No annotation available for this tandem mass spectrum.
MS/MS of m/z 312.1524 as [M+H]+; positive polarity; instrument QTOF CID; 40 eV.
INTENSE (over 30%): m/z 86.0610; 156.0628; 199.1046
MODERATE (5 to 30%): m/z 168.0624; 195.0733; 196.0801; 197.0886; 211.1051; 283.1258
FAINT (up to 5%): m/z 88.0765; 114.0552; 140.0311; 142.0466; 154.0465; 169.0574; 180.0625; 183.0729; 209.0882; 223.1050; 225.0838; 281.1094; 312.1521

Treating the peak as [M+H]+ leaves a neutral of 312.1524 - 1.0073 = 311.1451 Da.
Mass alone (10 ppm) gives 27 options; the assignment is C15H19F2N3O2, error +1.9 ppm, RDBE 7.
Fragment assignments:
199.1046 C10H13F2N2+, loss of C5H7NO2
197.0886 C10H11F2N2+, loss of C5H9NO2
168.0624 C9H8F2N+, loss of C6H12N2O2
156.0628 C8H8F2N+, loss of C7H12N2O2
86.0610 C4H8NO+, loss of C11H12F2N2O
The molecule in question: 2-[4-(2,5-difluorophenyl)piperazine-1-carbonyl]morpholine (C15H19F2N3O2), SMILES O=C(C1CNCCO1)N1CCN(c2cc(F)ccc2F)CC1.
